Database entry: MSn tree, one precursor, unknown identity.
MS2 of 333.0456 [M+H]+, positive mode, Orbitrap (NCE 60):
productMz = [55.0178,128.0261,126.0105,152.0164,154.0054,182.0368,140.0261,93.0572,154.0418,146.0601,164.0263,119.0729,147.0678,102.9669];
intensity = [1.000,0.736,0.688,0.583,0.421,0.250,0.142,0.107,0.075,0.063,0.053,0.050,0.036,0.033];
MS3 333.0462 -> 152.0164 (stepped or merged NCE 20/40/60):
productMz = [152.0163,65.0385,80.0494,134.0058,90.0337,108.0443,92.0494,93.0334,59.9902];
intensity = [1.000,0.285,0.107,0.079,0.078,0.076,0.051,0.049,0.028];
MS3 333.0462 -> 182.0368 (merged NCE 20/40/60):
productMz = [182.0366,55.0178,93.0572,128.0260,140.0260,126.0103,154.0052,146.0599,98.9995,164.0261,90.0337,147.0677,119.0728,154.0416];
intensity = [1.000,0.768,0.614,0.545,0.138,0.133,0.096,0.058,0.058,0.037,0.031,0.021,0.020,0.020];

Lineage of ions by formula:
C16H14ClN2O2S+ -(C9H8ClNO)-> C7H6NOS+
C16H14ClN2O2S+ -(C7H5NOS)-> C9H9ClNO+
FORMULA: C16H13ClN2O2S
SMILES: O=C(CCSc1nc2ccccc2o1)Nc1ccccc1Cl
